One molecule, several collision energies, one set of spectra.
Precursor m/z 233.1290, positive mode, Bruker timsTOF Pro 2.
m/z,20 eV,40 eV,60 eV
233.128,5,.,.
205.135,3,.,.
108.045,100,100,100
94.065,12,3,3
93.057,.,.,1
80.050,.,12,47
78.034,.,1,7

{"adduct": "[M+H-NH3]+", "fragments": "108.045 C6H6NO+; 94.065 C6H8N+; 80.050 C5H6N+", "formula": "C13H19N3O2", "smiles": "Cn1cccc1C(=O)N(CC(N)=O)C1CCCC1"}
